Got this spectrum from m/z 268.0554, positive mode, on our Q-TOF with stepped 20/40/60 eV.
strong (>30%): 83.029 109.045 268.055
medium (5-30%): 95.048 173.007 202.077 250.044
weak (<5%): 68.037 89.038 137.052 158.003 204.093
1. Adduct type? [M+H]+
2. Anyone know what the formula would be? C11H10FN3O2S
3. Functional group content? aniline nitrogen, sulfonamide, benzene ring, pyrimidine, aryl fluoride
4. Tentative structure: Cc1cc(F)cc(S(=O)(=O)Nc2ncccn2)c1
5. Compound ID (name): 3-fluoro-5-methyl-N-(pyrimidin-2-yl)benzene-1-sulfonamide
